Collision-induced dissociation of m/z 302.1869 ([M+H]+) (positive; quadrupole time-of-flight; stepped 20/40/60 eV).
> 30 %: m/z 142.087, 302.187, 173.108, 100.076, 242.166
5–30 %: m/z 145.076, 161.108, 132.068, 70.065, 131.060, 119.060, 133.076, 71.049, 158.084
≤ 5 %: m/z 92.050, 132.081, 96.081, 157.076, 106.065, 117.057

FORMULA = C17H23N3O2
SMILES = CCCn1c(CN2CCCC2CC(=O)O)nc2ccccc21
NAME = 2-{1-[(1-propyl-1H-1,3-benzodiazol-2-yl)methyl]pyrrolidin-2-yl}acetic acid
